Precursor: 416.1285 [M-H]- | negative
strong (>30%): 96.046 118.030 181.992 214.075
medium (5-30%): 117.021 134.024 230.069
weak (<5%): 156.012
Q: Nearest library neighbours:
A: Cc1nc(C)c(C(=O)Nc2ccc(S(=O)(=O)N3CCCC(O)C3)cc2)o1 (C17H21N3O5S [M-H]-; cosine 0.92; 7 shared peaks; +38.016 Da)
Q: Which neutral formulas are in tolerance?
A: C20H23N3O5S (-0.2 ppm), C12H23Cl2F2N9O (-3.1 ppm), C11H24ClN7O8 (-4.1 ppm), C12H19F4N7O5 (-6.2 ppm), C26H24ClNS (+9.5 ppm); 166 CHNOPSFCl formulas within 10 ppm
Q: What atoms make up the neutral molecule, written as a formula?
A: C20H23N3O5S
Q: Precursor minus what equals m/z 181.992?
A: C13H18N2O2
Q: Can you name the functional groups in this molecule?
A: amide, alcohol, sulfonamide, benzene ring, pyrrolidine
Q: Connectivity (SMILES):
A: Cc1nc(C)c(C(=O)Nc2ccc(S(=O)(=O)N3CC4CC5CC4C3C5O)cc2)o1
Q: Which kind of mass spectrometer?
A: Bruker timsTOF Pro 2
Q: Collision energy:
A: 60 eV
Q: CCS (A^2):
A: 202.3
